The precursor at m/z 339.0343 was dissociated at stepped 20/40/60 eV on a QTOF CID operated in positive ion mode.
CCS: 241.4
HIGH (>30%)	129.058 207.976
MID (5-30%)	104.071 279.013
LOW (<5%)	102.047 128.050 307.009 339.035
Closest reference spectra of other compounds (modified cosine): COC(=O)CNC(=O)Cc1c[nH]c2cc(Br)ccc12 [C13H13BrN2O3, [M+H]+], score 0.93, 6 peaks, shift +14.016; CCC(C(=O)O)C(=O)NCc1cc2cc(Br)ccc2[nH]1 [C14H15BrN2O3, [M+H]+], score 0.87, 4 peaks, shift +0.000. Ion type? [M+H]+. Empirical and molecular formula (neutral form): C14H15BrN2O3. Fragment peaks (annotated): 279.013 C12H12BrN2O+; 207.976 C9H7BrN+; 129.058 C9H7N+; 128.050 C9H6N+; 104.071 C4H10NO2+. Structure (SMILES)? COC(=O)C(C)NC(=O)Cc1c[nH]c2ccc(Br)cc12. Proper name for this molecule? methyl (2S)-2-[2-(5-bromo-1H-indol-3-yl)acetamido]propanoate.
